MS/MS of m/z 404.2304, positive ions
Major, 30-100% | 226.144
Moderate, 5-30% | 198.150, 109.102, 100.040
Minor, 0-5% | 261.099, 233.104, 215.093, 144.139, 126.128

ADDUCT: [M+H]+
NEUTRAL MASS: 403.2220
CANDIDATE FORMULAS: C17H30FN5O5 (+0.1 ppm), C20H29N5O4 (+2.9 ppm), C22H36Cl2FN (+5.6 ppm), C25H29N3O2 (-7.1 ppm); 62 CHNOPSFCl formulas within 10 ppm
FORMULA: C20H29N5O4
FRAGMENTS: 226.144 C12H20NO3+, 198.150 C11H20NO2+, 126.128 C8H16N+, 109.102 C8H13+, 100.040 C4H6NO2+
GROUPS: amide; alcohol; pyridine; pyrrolidine; imidazole
SMILES: C1N(C(=O)CCC(=O)Nc2ccc3c(n2)n(C)c(=O)n3C)CCC1(CO)CCC
INSTRUMENT: Bruker timsTOF Pro 2
COLLISION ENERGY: 40 eV
CCS: 207.3
